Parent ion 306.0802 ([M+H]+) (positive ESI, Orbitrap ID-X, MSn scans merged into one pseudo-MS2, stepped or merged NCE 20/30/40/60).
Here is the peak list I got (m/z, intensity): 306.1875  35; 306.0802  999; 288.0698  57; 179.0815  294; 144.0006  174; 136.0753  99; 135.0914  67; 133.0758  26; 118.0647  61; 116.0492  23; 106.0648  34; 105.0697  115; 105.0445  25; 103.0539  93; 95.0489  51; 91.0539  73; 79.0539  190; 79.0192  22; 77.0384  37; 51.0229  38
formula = C15H13ClFN3O
smiles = O=C(Nc1ccc(Cl)c(F)c1)c1cc2c(nn1)CCCC2
name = N-(4-Chloro-3-fluorophenyl)-5,6,7,8-tetrahydrocinnoline-3-carboxamide
